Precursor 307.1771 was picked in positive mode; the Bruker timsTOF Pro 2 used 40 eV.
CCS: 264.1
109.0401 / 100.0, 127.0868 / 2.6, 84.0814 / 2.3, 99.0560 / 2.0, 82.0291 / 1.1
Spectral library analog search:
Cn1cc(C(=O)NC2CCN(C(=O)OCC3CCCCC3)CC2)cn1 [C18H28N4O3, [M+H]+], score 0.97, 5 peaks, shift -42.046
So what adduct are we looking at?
[M+H]+
Possible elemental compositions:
C15H22N4O3 (+2.1 ppm), C13H24F2N4S (+2.8 ppm), C12H26N4O3S (-8.9 ppm); 15 CHNOPSFCl formulas within 10 ppm
Identify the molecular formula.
C15H22N4O3
Assign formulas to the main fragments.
109.0401 C5H5N2O+
Candidate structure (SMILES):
Cn1cc(C(=O)NC2CCN(C(=O)OCC3CC3)CC2)cn1
